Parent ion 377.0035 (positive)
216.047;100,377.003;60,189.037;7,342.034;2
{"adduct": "[M+H]+", "candidate_formulas": "C16H10Cl2N4OS (+2.6 ppm), C12H5F4N4O4P (-5.9 ppm), C10H15Cl2N2O7P (-8.4 ppm); 196 CHNOPSFCl formulas within 10 ppm", "formula": "C16H10Cl2N4OS", "groups": "benzene ring, aryl chloride", "smiles": "Clc1ccc(OCc2nn3c(-c4ccccc4)nnc3s2)c(Cl)c1", "name": "6-[(2,4-dichlorophenoxy)methyl]-3-phenyl-[1,2,4]triazolo[3,4-b][1,3,4]thiadiazole", "instrument": "Bruker timsTOF Pro 2", "collision_energy": "20 eV", "ccs": "186.9"}
